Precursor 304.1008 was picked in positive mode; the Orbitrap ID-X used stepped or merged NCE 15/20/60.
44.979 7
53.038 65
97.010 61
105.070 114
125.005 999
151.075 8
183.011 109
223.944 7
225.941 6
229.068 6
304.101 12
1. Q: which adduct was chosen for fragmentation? [M+H]+
2. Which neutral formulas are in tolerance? C11H20F3NOS2 (-1.0 ppm), C7H19FN5O3PS (+1.6 ppm), C13H18FNO4S (-1.8 ppm), C16H17NO3S (+2.0 ppm); 20 CHNOPSFCl formulas within 5 ppm
3. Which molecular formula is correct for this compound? C16H17NO3S
4. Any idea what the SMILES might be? Cc1cccc(CNC(=O)COC(=O)c2ccc(C)s2)c1
